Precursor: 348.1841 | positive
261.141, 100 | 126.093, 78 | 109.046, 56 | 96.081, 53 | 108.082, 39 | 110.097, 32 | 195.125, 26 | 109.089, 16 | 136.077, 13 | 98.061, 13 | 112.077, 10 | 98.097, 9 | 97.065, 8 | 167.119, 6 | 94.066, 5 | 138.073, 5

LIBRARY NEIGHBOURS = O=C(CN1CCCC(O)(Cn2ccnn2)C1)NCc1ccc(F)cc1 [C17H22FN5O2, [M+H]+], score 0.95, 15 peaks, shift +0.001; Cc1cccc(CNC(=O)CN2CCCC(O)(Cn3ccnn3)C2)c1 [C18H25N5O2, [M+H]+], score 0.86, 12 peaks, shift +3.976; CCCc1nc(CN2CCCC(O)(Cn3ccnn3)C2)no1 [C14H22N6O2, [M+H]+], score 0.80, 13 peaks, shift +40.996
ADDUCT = [M+H]+
CANDIDATE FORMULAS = C16H27ClFN3O2 (-2.2 ppm), C17H22FN5O2 (+3.1 ppm), C13H27F2NO7 (+3.6 ppm), C12H23ClFN9 (+5.5 ppm), C14H28F3NO3S (+7.6 ppm); 38 CHNOPSFCl formulas within 10 ppm
FORMULA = C17H22FN5O2
FRAGMENTS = 261.141 C15H18FN2O+; 126.093 C7H12NO+; 109.046 C7H6F+
GROUPS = amide, alcohol, tertiary amine, benzene ring, piperidine, aryl fluoride
SMILES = O=C(CN1CCCC(O)(Cn2ccnn2)C1)NCc1ccccc1F
INSTRUMENT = Bruker timsTOF Pro 2
COLLISION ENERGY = 40 eV
CCS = 183.9
